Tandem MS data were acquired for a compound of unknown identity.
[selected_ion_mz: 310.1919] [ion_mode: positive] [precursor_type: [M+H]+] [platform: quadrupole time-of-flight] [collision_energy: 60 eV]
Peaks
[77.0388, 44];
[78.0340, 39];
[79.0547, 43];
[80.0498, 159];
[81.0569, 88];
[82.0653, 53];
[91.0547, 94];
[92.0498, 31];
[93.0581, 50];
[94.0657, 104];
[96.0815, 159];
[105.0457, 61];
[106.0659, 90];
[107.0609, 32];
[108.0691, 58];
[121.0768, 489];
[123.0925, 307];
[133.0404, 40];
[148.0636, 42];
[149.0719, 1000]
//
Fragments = 149.0719 C8H9N2O+; 123.0925 C7H11N2+; 121.0768 C7H9N2+; 106.0659 C7H8N+; 96.0815 C6H10N+; 94.0657 C6H8N+; 91.0547 C7H7+; 80.0498 C5H6N+
Formula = C19H23N3O
Rdbe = 10
Smiles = Cc1ccc(NC(=O)NC(Cc2ccccc2)C2CC2)c(C)n1
